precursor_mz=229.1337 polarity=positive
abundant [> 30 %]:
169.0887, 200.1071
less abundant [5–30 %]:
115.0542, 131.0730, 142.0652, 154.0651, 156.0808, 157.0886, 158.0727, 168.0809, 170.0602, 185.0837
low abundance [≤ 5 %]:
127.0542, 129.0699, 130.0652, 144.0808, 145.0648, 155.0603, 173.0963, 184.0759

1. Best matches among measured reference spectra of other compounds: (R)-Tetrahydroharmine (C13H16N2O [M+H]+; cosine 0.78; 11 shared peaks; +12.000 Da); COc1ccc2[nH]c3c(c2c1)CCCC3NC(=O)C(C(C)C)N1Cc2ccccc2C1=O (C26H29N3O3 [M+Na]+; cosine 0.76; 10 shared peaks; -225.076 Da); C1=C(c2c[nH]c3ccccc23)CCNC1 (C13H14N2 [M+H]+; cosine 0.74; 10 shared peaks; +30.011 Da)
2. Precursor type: [M+H]+
3. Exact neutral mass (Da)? 228.1263
4. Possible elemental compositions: C6H18ClFN6 (-0.6 ppm), C14H16N2O (+0.7 ppm), C11H17FN2O2 (-4.3 ppm)
5. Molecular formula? C14H16N2O
6. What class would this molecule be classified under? Indoles and derivatives / Indoles
7. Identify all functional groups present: methoxy; secondary amine; benzene ring; indole
8. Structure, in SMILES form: COc1ccc2[nH]cc(C3=CCNCC3)c2c1
9. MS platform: Orbitrap ID-X, MSn scans merged into one pseudo-MS2
10. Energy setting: NCE 15/20/40/60 merged
